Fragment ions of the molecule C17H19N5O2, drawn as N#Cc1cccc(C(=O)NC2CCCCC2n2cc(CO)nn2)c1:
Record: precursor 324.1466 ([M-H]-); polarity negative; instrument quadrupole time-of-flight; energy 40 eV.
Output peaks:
major, > 30 % | 102.0357 [C7H4N-],163.0884 [C9H11N2O-],238.1357,264.1143 [C16H14N3O-]
moderate, 5–30 % | 98.0365 [C3H4N3O-],116.0508 [C8H6N-],141.0454 [C9H5N2-],180.0312,236.1199,250.1357,266.1294 [C16H16N3O-],278.1331
minor, ≤ 5 % | 143.0617 [C9H7N2-],154.0519,169.0432,194.0735,207.0790,208.0867,236.1284,277.1212
CCS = 180.8
